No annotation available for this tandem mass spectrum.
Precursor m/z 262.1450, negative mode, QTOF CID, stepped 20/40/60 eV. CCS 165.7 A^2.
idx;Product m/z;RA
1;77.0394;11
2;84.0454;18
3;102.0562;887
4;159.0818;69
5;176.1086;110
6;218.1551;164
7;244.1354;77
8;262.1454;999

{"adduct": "[M-H]-", "neutral_mass": "263.1521", "precursor_ion": "C15H20NO3-", "neutral_losses": "CO2 (carbon dioxide) to 218.1551", "formula": "C15H21NO3", "groups": "carboxylic acid, amide, benzene ring", "smiles": "CC(C)(CC(=O)NCCCC(=O)O)c1ccccc1"}
